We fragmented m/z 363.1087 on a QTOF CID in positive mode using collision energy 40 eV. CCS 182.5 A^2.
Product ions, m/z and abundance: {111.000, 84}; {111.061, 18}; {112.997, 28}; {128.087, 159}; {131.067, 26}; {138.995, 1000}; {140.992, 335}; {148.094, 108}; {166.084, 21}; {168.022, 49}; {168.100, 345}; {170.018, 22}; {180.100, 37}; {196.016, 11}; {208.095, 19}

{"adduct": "[M+H]+", "candidate_formulas": "C16H18ClF3N2O2 (+1.5 ppm), C15H22O8S (-5.8 ppm), C14H26Cl2FO3P (+9.3 ppm); 117 CHNOPSFCl formulas within 10 ppm", "formula": "C16H18ClF3N2O2", "fragments": "180.100 C8H13F3N+; 168.100 C7H13F3N+; 148.094 C7H12F2N+; 128.087 C7H11FN+", "rdbe": "7", "groups": "amide, benzene ring, pyrrolidine, trifluoromethyl, aryl chloride", "name": "3-chloro-N-{2-[2,2-dimethyl-3-(trifluoromethyl)pyrrolidin-1-yl]-2-oxoethyl}benzamide", "smiles": "C(=O)(CNC(=O)c1cccc(Cl)c1)N1CCC(C(F)(F)F)C1(C)C"}
